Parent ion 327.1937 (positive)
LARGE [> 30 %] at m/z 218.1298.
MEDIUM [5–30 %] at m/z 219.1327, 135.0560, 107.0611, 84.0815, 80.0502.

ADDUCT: [M+H]+
FORMULA: C17H22N6O
FRAGMENTS: 218.1298 C12H16N3O+, 135.0560 C7H7N2O+, 107.0611 C6H7N2+, 84.0815 C5H10N+, 80.0502 C5H6N+
SMILES: O=C(c1c[nH]nc1C1CC1)N1CCCC1Cn1cc(C2CC2)nn1
NAME: 4-cyclopropyl-1-{[(2S)-1-(3-cyclopropyl-1H-pyrazole-4-carbonyl)pyrrolidin-2-yl]methyl}-1H-1,2,3-triazole
INSTRUMENT: Bruker timsTOF Pro 2
COLLISION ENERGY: stepped 20/40/60 eV
CCS: 177.5
